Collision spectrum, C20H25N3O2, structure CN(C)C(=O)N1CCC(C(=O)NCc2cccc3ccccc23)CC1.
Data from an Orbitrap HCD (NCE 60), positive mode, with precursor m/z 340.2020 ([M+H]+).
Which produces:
| m/z | rel. int. | ion |
|---|---|---|
| 55.0540 | 3 | C4H7+ |
| 56.0493 | 7 | C3H6N+ |
| 67.0539 | 5 | C5H7+ |
| 72.0441 | 14 | C3H6NO+ |
| 84.0804 | 34 | C5H10N+ |
| 94.0648 | 5 | C6H8N+ |
| 110.0597 | 2 | C6H8NO+ |
| 112.0754 | 30 | C6H10NO+ |
| 141.0696 | 100 | C11H9+ |
